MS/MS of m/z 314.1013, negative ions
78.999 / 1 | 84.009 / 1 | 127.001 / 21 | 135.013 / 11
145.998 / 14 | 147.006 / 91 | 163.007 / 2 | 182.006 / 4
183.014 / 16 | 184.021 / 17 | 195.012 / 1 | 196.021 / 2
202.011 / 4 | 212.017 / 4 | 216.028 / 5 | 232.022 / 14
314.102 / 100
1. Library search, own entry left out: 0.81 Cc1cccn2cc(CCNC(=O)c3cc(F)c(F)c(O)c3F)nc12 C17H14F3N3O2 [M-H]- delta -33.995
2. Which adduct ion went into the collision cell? [M-H]-
3. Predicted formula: C15H16F3NO3
4. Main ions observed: 232.022 C9H5F3NO3-, 216.028 C9H5F3NO2-, 212.017 C9H4F2NO3-, 184.021 C8H4F2NO2-, 183.014 C8H3F2NO2-, 147.006 C6H2F3O-, 145.998 C6HF3O-, 127.001 C6HF2O-
5. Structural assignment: O=C(c1cc(F)c(F)c(O)c1F)N1CCOCC12CCCC2
6. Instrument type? Bruker timsTOF Pro 2
7. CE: 40 eV
8. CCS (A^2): 169.8
